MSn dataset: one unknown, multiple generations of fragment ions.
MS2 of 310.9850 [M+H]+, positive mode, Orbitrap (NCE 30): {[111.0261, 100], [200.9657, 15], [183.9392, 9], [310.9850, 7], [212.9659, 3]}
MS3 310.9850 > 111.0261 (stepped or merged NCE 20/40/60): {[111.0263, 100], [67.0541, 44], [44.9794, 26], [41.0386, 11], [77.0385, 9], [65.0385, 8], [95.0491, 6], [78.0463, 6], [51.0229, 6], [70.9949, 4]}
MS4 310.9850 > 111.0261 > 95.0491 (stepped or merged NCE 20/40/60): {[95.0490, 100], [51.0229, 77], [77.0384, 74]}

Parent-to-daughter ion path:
C12H12BrN2OS+ -(C6H5BrN2O)-> C6H7S+
Formula: C12H11BrN2OS
Smiles: c1csc(CCNC(=O)c2cncc(Br)c2)c1
